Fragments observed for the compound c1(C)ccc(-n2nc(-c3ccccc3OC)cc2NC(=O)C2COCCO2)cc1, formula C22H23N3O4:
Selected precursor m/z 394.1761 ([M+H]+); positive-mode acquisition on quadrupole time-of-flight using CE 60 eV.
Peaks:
mz,intensity,formula
291.102,76,
290.099,37,
280.147,30,C17H18N3O+
276.114,23,C17H14N3O+
265.122,100,
264.115,40,C16H14N3O+
248.101,42,
220.087,19,
159.056,19,
133.060,73,
132.070,38,
91.055,21,C7H7+
